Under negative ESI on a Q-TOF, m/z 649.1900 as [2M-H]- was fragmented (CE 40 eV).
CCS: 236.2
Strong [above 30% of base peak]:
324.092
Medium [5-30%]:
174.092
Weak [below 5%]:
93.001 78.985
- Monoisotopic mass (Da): 325.0984
- Which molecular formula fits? C15H19NO5S
- Best-matching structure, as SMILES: CS(=O)(=O)CCCC(=O)N1CCc2c(cccc2C(=O)O)C1
